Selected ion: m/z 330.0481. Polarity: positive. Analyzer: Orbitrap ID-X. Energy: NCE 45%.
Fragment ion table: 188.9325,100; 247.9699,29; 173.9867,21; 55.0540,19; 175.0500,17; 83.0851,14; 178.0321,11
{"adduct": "[M+H]+", "formula": "C15H17Cl2NOS", "smiles": "c1cc(Cl)c(Cl)c(C2SCC(=O)N2C2CCCCC2)c1"}
